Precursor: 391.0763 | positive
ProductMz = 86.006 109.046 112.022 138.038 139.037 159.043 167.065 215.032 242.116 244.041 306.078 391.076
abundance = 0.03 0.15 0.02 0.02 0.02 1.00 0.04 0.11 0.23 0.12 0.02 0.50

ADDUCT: [M+H]+
CANDIDATE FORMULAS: C16H17F3N2O2S2 (+1.7 ppm), C19H8F2N6O2 (+3.4 ppm), C20H16ClFO5 (+5.1 ppm), C14H17F2N4O3PS (-9.4 ppm); 214 CHNOPSFCl formulas within 10 ppm
FORMULA: C16H17F3N2O2S2
PRECURSOR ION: C16H18F3N2O2S2+
FRAGMENTS: 244.041 C11H9F3NS+
GROUPS: sulfonamide, benzene ring, piperidine, thiazole, trifluoromethyl
SMILES: s1ccnc1C1CCCCN1S(=O)(=O)Cc1ccccc1C(F)(F)F
INSTRUMENT: Bruker timsTOF Pro 2
COLLISION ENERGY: 20/40/60 eV combined
CCS: 175.0
